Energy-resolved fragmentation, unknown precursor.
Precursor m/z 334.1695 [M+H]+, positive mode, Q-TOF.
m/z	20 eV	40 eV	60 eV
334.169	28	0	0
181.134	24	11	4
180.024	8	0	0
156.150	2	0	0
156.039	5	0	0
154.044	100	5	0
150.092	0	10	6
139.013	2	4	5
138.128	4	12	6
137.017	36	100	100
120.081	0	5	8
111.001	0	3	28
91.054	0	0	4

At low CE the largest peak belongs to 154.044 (C6H8N3S+); by high CE, 137.017 (C6H5N2S+) is largest.
1. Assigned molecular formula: C16H23N5OS
2. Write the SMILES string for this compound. CN1C2CCCC1CC(NC(=O)NCc1cn3ccsc3n1)C2
